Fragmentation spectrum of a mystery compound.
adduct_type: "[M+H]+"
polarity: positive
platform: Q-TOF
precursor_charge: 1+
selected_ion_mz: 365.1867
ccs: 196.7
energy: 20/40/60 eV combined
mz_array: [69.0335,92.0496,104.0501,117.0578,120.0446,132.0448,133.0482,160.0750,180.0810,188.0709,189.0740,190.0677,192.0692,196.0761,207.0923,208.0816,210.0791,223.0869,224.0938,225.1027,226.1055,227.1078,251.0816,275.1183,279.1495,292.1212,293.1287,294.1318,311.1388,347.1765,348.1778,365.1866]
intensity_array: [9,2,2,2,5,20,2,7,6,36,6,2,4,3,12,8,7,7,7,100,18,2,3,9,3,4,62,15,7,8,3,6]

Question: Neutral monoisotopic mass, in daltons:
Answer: 364.1787
Question: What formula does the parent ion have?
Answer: C22H25N2O3+
Question: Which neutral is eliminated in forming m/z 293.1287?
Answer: C4H8O
Question: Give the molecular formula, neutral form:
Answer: C22H24N2O3
Question: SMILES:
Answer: c1ccc(NC(=O)C2CC2)cc1C(=O)Nc1cccc(COCC2CC2)c1
Question: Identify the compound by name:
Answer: 3-cyclopropaneamido-N-{3-[(cyclopropylmethoxy)methyl]phenyl}benzamide
